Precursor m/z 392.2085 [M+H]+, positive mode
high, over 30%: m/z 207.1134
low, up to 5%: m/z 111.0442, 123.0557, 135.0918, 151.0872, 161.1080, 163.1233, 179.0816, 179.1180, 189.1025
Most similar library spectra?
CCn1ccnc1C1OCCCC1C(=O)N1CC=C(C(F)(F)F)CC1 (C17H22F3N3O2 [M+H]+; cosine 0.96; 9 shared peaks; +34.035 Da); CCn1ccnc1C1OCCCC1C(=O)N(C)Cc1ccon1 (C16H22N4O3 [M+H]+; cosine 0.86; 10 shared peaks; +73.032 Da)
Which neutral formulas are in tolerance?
C22H25N5O2 (+1.0 ppm), C12H31FN5O6P (+4.2 ppm), C17H31FN3O4P (-6.1 ppm); 64 CHNOPSFCl formulas within 10 ppm
Predicted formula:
C22H25N5O2
Sum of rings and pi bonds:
13
Assigned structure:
CCn1ccnc1C1OCCCC1C(=O)Nc1cc(C)nc(-c2ccccc2)n1
Instrument:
Bruker timsTOF Pro 2
Energy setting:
40 eV
CCS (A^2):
198.6
